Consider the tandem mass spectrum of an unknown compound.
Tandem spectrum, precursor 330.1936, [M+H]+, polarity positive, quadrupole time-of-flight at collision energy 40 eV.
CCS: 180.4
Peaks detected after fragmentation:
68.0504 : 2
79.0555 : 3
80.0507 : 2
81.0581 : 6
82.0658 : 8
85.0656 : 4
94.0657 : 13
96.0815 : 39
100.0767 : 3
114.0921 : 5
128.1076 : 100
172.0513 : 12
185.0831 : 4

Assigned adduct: [M+H]+. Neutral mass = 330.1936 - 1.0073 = 329.1863 Da.
Exam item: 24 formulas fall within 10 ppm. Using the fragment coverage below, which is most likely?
C14H24FN5O3 0.0 ppm, 100%
C17H23N5O2 +3.5 ppm, 100%
C12H24ClN9 +6.1 ppm, 94%
Result: C17H23N5O2 (+3.5 ppm, RDBE 9). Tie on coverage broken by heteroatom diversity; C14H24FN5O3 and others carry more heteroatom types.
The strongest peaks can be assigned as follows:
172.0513 C9H6N3O+, loss of C8H18N2O
128.1076 C7H14NO+, loss of C10H10N4O
114.0921 C6H12NO+, loss of C11H12N4O
96.0815 C6H10N+, loss of C11H14N4O2
94.0657 C6H8N+, loss of C11H16N4O2
82.0658 C5H8N+, loss of C12H16N4O2
81.0581 C5H7N+, loss of C12H17N4O2
Substructures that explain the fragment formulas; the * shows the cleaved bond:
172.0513 *C(=O)c1ncn(-c2ccccc2)n1
128.1076 *CC1CC(OC)CN1C
114.0921 *C1CC(OC)CN1C
96.0815 *CC1CC(*)CN1C
Solution: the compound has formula C17H23N5O2 and SMILES COC1CC(CN(C)C(=O)c2ncn(-c3ccccc3)n2)N(C)C1.
